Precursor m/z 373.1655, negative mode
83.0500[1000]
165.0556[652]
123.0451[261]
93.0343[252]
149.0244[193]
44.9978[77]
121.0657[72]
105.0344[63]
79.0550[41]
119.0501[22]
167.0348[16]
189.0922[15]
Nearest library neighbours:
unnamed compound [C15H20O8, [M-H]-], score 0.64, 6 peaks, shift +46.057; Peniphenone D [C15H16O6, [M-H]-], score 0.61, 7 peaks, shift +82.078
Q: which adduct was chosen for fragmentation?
[M+HCOO]-
Formulas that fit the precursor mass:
C20H24O4 (-0.5 ppm), C17H25FO5 (-4.0 ppm), C21H20N4 (-4.6 ppm), C10H26Cl2N8 (+4.7 ppm); 22 CHNOPSFCl formulas within 5 ppm
State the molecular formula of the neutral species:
C20H24O4
Instrument:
Orbitrap ID-X
CE:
NCE 60%
